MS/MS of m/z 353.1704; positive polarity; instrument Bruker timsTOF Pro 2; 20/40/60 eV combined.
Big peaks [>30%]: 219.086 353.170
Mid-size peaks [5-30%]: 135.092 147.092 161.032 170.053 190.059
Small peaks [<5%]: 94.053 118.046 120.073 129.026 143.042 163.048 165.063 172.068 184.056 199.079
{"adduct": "[M+H]+", "precursor_ion": "C16H20F3N6+", "formula": "C16H19F3N6", "rdbe": "9", "groups": "aniline nitrogen, imidazole, pyrimidine, trifluoromethyl", "smiles": "CN(C)c1cc(C(F)(F)F)nc(N2CCc3c(ncn3C3CC3)C2)n1"}
